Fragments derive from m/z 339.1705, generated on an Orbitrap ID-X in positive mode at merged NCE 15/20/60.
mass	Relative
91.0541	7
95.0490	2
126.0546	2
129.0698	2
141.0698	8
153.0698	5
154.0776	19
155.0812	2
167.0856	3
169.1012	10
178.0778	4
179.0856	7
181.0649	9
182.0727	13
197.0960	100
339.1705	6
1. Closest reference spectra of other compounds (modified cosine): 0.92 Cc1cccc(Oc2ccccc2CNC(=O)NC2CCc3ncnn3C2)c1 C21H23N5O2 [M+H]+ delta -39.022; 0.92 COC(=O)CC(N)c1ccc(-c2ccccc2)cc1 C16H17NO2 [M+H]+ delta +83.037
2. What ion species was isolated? [M+H]+
3. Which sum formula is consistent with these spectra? C20H22N2O3
4. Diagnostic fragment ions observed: 91.0541 = benzyl/tropylium
5. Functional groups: amide; lactam; benzene ring
6. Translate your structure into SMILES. Cc1ccc(Oc2ccccc2CNC(=O)C2CCNC(=O)C2)cc1
